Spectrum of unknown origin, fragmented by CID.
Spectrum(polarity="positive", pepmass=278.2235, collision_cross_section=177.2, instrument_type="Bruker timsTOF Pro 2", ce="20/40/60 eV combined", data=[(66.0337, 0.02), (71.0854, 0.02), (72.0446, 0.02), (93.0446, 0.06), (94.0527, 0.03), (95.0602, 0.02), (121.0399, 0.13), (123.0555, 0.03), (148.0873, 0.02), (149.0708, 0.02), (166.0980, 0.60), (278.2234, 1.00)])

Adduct [M+H]+ -> M = 278.2235 - 1.0073 = 277.2162 Da
Got 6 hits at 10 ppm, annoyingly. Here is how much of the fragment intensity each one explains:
C13H28FN3O2 -1.2 ppm, 4%
C16H27N3O +2.9 ppm, 95%
C14H32NO2P -3.0 ppm, 4%
C9H24FN9 +8.5 ppm, 7%
C13H31N3OS -9.2 ppm, 4%
Result: C16H27N3O explains the most MS/MS signal at +2.9 ppm, RDBE 5.
Can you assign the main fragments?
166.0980 C8H12N3O+, loss of C8H16
121.0399 C6H5N2O+, loss of C10H23N
93.0446 C5H5N2+, loss of C11H23NO
These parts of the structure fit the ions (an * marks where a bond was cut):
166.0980 *Nc1cc(C(=O)N(C)C)ccn1
121.0399 *Nc1cc(C(*)=O)ccn1
93.0446 *Nc1cc(*)ccn1
Candidate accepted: CCC(CC)(CC)CNc1cc(C(=O)N(C)C)ccn1, C16H27N3O.
